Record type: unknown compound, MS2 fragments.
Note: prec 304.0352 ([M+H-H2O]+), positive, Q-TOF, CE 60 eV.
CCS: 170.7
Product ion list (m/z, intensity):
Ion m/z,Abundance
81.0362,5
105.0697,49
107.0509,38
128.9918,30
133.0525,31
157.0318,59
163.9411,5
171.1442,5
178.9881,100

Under [M+H-H2O]+, neutral M equals 304.0352 + 17.0033 = 321.0385 Da.
The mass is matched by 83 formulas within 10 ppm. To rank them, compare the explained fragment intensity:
C6H11ClF3N7OS -0.5 ppm, 98%
C7H17FN3O4PS2 +0.9 ppm, 98%
C9H12F4NO5P -1.4 ppm, 97%
C13H11ClF3NO3 +1.7 ppm, 97%
Equal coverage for C13H11ClF3NO3 and C6H11ClF3N7OS in the MS/MS; the formula we report is C13H11ClF3NO3 (+1.7 ppm, RDBE 7).
Key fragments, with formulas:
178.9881 C7H3ClF3+, loss of C6H7NO2
133.0525 C8H7NO+, loss of C5H3ClF3O
So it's O=C(NC1CC(C(=O)O)C1)c1cc(Cl)cc(C(F)(F)F)c1, which fits C13H11ClF3NO3.
